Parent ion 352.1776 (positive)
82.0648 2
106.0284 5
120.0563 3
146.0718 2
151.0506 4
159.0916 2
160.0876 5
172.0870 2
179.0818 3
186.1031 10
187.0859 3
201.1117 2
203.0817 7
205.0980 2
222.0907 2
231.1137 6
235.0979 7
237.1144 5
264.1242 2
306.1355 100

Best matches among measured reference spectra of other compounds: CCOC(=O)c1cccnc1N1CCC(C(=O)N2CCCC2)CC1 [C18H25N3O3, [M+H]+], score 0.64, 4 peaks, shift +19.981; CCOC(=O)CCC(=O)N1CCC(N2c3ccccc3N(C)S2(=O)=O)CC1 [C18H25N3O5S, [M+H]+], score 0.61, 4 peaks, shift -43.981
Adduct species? [M+H]+
Which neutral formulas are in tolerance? C19H21N5O2 (+2.3 ppm), C18H26ClN3O2 (-2.9 ppm), C13H25F4NO5 (+9.8 ppm); 40 CHNOPSFCl formulas within 10 ppm
What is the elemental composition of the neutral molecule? C19H21N5O2
Canonical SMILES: CCOC(=O)c1ccc(N2CCC(c3nnc4ccccn34)CC2)nc1
Instrument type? Bruker timsTOF Pro 2
Collision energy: 40 eV
Collision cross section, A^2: 185.3
